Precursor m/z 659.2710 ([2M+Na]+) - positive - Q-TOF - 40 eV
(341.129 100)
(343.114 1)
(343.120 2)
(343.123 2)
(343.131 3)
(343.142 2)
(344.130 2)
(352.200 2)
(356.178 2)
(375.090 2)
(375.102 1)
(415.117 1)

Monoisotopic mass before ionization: 318.1402. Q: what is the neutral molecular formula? C17H22N2O2S.
